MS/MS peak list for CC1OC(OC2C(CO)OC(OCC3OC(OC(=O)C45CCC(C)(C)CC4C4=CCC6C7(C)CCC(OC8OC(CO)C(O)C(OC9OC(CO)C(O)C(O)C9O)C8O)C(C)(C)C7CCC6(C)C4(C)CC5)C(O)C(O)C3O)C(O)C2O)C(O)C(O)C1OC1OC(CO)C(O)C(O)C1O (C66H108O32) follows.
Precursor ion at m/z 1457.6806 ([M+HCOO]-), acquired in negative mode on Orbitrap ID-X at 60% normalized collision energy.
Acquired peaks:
(71.013,89)
(73.029,62)
(85.029,76)
(87.008,26)
(97.029,23)
(101.024,100)
(113.024,38)
